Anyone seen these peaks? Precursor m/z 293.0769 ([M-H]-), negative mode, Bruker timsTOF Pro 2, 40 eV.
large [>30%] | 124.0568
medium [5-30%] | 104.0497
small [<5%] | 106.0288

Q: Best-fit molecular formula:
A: C14H15FN2O2S
Q: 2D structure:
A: C(SCc1cc(C)no1)C(=O)Nc1ccc(C)c(F)c1
